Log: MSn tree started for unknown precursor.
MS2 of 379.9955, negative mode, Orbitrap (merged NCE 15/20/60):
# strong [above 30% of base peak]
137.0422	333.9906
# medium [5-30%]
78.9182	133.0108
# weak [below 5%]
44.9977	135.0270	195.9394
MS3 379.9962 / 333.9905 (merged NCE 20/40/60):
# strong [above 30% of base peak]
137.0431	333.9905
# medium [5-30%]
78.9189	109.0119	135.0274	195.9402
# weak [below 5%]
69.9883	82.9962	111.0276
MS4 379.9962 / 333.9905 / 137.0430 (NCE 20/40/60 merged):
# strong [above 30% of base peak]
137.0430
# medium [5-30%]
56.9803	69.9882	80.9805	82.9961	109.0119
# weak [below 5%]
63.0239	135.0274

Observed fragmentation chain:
C16H15BrNO3S-, minus CH2O2 gives C15H13BrNOS-, minus C7H4BrNO gives C8H9S-
Adduct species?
[M+HCOO]-
What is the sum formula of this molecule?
C15H14BrNOS
SMILES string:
O=C(Nc1ccc(Br)cc1)c1cc2c(s1)CCCC2
Identity:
N-(4-bromophenyl)-4,5,6,7-tetrahydro-1-benzothiophene-2-carboxamide
